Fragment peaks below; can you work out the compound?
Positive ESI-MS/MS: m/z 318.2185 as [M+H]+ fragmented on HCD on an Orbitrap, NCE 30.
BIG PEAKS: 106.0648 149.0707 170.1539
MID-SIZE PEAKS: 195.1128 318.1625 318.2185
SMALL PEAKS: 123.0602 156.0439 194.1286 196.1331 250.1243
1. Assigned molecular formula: C18H27N3O2
2. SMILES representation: O=C(NCCc1cccnc1)N1CCC(C2CCOCC2)CC1
